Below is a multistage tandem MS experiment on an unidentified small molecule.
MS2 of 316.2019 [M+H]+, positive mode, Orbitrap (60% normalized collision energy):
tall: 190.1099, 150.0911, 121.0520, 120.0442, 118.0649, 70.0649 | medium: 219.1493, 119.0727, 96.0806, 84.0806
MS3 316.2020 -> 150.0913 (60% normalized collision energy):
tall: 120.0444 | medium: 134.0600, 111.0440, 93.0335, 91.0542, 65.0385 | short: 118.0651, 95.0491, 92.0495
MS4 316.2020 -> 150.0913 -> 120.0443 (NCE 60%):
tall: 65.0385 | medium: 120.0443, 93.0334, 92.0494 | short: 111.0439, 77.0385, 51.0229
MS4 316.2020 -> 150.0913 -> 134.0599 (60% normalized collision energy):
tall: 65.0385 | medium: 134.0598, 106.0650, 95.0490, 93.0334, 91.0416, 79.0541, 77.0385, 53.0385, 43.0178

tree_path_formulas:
C18H26N3O2+ -(C9H14N2O)-> C9H12NO+ -(C2H6)-> C7H6NO+
C18H26N3O2+ -(C9H14N2O)-> C9H12NO+ -(CH4)-> C8H8NO+
So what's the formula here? C18H25N3O2. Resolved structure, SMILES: COc1ccccc1N1CCN(C2CCN(C3CC3)C2=O)CC1.
